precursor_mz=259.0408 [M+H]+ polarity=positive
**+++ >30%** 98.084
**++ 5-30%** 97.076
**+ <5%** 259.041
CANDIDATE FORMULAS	C7H13ClFN2O3P (-0.4 ppm), C8H13Cl2FN2O2 (-1.1 ppm), C11H8F2O5 (-1.8 ppm), C11H12Cl2N2O (+3.3 ppm), C6H14N2O5S2 (-3.4 ppm); 17 CHNOPSFCl formulas within 5 ppm
FORMULA	C11H12Cl2N2O
FRAGMENTS	98.084 C5H10N2+; 97.076 C5H9N2+
CLASS	Halobenzenes
SMILES	CC(Oc1c(Cl)cccc1Cl)C1=NCCN1
NAME	Lofexidine
INSTRUMENT	Orbitrap ID-X
COLLISION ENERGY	NCE 30
